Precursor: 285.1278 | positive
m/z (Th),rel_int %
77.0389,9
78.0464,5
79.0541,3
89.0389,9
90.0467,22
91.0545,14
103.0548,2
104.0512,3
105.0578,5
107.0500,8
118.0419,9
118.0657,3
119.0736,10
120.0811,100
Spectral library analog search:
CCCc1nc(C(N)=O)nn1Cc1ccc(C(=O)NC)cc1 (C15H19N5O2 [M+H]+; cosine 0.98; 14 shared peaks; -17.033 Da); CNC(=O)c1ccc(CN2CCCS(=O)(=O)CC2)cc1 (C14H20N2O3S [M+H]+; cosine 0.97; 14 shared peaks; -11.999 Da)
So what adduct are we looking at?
[M+H]+
Possible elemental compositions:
C9H19F2N4O2P (-3.0 ppm), C13H20N2O3S (+3.7 ppm), C9H20N2O8 (-5.1 ppm); 31 CHNOPSFCl formulas within 10 ppm
Formula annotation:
C13H20N2O3S
Which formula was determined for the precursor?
C13H21N2O3S+
Which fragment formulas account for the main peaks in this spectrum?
120.0811 C8H10N+; 119.0736 C8H9N+; 91.0545 C7H7+; 90.0467 C7H6+; 77.0389 C6H5+
Hallmark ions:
91.0545 = benzyl/tropylium; 77.0389 = phenyl
Functional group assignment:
amide; sulfone; tertiary amine; benzene ring
Which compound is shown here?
4-{[(2-methanesulfonylethyl)(methyl)amino]methyl}-N-methylbenzamide
Structure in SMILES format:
CNC(=O)c1ccc(CN(C)CCS(C)(=O)=O)cc1
Instrument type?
Bruker timsTOF Pro 2
Collision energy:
60 eV
